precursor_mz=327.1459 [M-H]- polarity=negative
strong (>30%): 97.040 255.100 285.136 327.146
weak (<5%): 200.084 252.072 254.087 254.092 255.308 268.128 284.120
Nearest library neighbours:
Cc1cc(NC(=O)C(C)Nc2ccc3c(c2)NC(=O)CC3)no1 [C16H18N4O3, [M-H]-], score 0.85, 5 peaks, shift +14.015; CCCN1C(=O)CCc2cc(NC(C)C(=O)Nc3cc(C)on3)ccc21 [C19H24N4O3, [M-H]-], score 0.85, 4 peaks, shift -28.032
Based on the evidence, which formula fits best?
C17H20N4O3
Assign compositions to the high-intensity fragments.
285.136 C15H17N4O2-, 97.040 C4H5N2O-
Neutral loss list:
C2H2O (ketene) to 285.136
Candidate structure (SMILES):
CC(=O)N1CCc2cc(NC(C)C(=O)Nc3cc(C)on3)ccc21
Which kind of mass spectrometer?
Bruker timsTOF Pro 2
Which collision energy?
stepped 20/40/60 eV
CCS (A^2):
196.5
